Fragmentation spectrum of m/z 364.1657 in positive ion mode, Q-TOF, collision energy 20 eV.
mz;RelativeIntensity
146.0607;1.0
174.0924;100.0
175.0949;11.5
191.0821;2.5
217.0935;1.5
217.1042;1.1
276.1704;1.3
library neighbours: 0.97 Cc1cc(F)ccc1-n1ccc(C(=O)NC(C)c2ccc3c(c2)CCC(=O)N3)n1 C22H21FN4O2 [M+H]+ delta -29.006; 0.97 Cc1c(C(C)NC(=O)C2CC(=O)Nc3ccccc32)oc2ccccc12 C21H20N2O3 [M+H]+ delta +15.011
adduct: [M+H]+
formula: C21H21N3O3
smiles: CC(NC(=O)C1CC(=O)Nc2ccccc21)c1ccc2c(c1)CCC(=O)N2
